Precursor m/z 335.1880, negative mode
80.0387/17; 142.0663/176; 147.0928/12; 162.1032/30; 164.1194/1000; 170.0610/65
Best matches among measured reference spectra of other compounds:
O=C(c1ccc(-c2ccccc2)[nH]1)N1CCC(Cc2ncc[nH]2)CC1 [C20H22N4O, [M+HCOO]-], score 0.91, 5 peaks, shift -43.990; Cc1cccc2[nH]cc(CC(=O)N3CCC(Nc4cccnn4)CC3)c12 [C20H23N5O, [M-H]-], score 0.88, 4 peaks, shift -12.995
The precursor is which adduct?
[M-H]-
Neutral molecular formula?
C20H24N4O
Canonical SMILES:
Cc1cccc2c(CC(=O)N3CCC(Cc4ncc[nH]4)CC3)c[nH]c12
Instrument:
Bruker timsTOF Pro 2
Which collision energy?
40 eV
CCS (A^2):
174.4
